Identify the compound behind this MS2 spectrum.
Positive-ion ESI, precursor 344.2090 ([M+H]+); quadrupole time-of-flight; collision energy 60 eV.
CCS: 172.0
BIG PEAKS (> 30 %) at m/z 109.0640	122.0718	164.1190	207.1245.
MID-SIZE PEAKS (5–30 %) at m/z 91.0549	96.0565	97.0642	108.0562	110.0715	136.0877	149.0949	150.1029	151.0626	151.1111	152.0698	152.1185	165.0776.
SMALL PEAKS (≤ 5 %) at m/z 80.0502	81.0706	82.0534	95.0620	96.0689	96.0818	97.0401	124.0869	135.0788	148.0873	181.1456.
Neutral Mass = 343.2008
Precursor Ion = C18H26N5O2+
Fragments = 164.1190 C9H14N3+, 122.0718 C6H8N3+, 109.0640 C7H9O+
Diagnostic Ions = 91.0549 = benzyl/tropylium
Formula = C18H25N5O2
Rdbe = 9
Groups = methoxy, urea, benzene ring
Smiles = COc1ccccc1CNC(=O)NCCc1nnc2n1CCCCC2
